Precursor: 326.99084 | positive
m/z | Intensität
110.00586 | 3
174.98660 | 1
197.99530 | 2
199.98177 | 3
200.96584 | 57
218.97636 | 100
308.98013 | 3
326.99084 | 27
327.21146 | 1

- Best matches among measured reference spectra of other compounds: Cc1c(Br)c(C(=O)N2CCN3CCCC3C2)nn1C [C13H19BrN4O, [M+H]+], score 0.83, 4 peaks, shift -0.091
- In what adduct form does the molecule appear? [M+H]+
- Formula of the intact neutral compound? C11H11BrN4OS
- Going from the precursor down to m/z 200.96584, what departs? C5H6N2S
- Detected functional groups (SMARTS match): amide; thiophene; pyrazole; aryl bromide
- SMILES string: Cc1c(Br)c(C(=O)NN=Cc2ccsc2)nn1C
- Instrument: Orbitrap ID-X
- Energy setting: 20% (normalized)
